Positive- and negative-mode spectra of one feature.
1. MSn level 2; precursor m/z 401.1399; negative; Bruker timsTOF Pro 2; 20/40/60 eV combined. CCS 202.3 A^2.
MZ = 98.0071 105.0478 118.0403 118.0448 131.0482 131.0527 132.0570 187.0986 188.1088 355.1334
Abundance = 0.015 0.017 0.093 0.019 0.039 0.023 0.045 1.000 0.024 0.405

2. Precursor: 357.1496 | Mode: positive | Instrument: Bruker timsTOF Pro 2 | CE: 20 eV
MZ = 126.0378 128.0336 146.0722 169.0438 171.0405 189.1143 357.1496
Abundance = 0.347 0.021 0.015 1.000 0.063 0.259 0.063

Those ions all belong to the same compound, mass 356.1417 from 401.1399 as [M+HCOO]-, 356.1423 from 357.1496 as [M+H]+.
Formula	C17H20N6OS
Fragments	from the [M+H]+ precursor, 189.1143 C10H13N4+; 169.0438 C7H9N2OS+; 126.0378 C6H8NS+
Smiles	Cc1csc(C(C)NC(=O)N2CCN(c3ccc(C#N)cn3)CC2)n1
